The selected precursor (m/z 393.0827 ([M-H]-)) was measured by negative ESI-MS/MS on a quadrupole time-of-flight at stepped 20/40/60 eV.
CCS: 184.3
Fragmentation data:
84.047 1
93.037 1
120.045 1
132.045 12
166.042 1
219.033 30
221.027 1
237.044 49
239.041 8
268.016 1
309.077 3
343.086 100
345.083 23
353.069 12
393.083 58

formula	C19H17ClF2N2O3
smiles	O=C(NCc1ccccc1OC(F)F)c1ccc(Cl)cc1N1CCCC1=O
